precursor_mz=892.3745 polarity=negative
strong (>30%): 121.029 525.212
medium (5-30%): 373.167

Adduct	[M+HCOO]-
Formula	C46H57NO14
Name	Taxol C
Smiles	C(C)(=O)OC1C(=O)C2(C)C(O)CC3OCC3(OC(C)=O)C2C(OC(=O)c2ccccc2)C2(O)CC(OC(=O)C(O)C(NC(=O)CCCCC)c3ccccc3)C(C)=C1C2(C)C
Main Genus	Taxus
Instrument	Orbitrap ID-X
Collision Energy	15% (normalized)
